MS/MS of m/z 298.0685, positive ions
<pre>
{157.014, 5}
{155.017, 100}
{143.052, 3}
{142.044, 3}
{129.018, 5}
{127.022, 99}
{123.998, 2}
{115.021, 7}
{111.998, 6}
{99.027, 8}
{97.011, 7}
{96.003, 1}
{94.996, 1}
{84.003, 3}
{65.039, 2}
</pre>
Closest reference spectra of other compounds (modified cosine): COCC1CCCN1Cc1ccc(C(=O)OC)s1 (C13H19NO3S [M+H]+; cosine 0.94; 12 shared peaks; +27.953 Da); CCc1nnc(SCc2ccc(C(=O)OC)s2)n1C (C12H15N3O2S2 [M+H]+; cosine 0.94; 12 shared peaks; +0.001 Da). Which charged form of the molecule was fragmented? [M+H]+. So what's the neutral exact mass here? 297.0606. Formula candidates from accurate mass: C12H15N3O2S2 (+2.2 ppm), C9H11ClF3N5O (+2.7 ppm), C17H9F2NO2 (+3.7 ppm), C10H6F3N7O (+8.9 ppm); 52 CHNOPSFCl formulas within 10 ppm. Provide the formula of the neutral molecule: C12H15N3O2S2. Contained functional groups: ester, methoxy, thioether, thiophene. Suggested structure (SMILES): CCn1c(C)nnc1SCc1ccc(C(=O)OC)s1. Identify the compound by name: methyl 5-{[(4-ethyl-5-methyl-4H-1,2,4-triazol-3-yl)sulfanyl]methyl}thiophene-2-carboxylate. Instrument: Bruker timsTOF Pro 2. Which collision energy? 40 eV. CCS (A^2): 164.9.
